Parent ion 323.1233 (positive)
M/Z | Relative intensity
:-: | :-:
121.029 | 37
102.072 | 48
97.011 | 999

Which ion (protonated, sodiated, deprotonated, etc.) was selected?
[M+H]+
State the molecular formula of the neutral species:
C16H19FN2O2S
Fragment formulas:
121.029 C7H5O2+; 102.072 C5H9FN+; 97.011 C5H5S+
Enter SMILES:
O=C(Cc1ccoc1)NCC1CC(F)CN1Cc1cccs1
Instrument:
Bruker timsTOF Pro 2
Energy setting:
40 eV
Collision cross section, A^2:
171.7
